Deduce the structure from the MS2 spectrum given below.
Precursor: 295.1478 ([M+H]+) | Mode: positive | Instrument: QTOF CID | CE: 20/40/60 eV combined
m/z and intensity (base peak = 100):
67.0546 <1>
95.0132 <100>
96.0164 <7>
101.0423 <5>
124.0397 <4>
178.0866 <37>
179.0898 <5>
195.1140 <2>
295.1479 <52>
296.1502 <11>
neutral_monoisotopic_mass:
294.1402
Which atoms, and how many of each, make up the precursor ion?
C15H23N2O2S+
Major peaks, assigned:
178.0866 C10H12NO2+, 124.0397 C6H6NO2+, 101.0423 C5H9S+, 95.0132 C5H3O2+
m/z 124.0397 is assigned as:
C6H6NO2+
m/z 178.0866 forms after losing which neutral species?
C5H11NS
Elemental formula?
C15H22N2O2S
How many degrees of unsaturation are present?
6
Detected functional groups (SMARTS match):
amide, secondary amine, thioether, piperidine, furan
Resolved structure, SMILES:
S1CCC(NC2CCN(C(=O)c3ccoc3)CC2)CC1
